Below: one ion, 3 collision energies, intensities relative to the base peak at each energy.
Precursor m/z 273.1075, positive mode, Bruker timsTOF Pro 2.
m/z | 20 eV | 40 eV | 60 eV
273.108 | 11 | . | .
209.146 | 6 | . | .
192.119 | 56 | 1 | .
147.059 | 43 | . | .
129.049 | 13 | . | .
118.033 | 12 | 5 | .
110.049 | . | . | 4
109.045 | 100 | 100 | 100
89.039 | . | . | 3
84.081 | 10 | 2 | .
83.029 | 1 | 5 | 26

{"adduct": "[M+H]+", "formula": "C12H17FN2O2S", "smiles": "NC1CCCN(S(=O)(=O)Cc2ccc(F)cc2)C1"}
